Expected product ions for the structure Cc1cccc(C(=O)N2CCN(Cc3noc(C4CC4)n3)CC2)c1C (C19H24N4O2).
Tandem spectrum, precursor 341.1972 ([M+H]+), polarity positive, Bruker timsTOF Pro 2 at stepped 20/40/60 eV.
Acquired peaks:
{77.039, 53} / {79.055, 59} / {103.054, 57} / {105.070, 471} / {133.066, 999} / {231.150, 394} / {341.198, 115}
Ion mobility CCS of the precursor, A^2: 191.6
